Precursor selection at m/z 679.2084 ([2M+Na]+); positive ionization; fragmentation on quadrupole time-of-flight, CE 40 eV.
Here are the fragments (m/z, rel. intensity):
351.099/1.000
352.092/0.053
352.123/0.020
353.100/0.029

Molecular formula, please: C14H20N2O5S
